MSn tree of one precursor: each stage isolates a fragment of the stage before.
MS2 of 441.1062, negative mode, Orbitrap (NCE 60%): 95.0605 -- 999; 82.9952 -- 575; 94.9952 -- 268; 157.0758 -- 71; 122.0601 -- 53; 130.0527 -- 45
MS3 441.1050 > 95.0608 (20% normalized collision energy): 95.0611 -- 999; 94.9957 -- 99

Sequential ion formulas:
C21H21N4O3S2- -(C16H14N2O3S2)-> C5H7N2-
Question: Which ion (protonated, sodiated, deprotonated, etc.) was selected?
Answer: [M-H]-
Question: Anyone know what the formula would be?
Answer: C21H22N4O3S2
Question: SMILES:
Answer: Cc1cc(C)n(C(CNS(=O)(=O)c2ccc(-c3coc(C)n3)cc2)c2cccs2)n1
